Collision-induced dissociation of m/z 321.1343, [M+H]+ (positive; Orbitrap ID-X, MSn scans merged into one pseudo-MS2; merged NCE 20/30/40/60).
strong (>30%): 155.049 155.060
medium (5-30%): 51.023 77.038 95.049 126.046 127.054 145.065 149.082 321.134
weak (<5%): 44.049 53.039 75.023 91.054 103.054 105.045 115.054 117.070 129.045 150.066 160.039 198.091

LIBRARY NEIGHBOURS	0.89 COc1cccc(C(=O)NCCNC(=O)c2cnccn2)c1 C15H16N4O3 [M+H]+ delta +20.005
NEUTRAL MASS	320.1273
CANDIDATE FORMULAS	C14H21FO7 (-0.3 ppm), C18H16N4O2 (-0.9 ppm), C15H17FN4O3 (-4.5 ppm); 27 CHNOPSFCl formulas within 5 ppm
FORMULA	C18H16N4O2
DIAGNOSTIC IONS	77.038 = phenyl
SMILES	O=C(NCCNC(=O)c1cnccn1)c1ccc2ccccc2c1
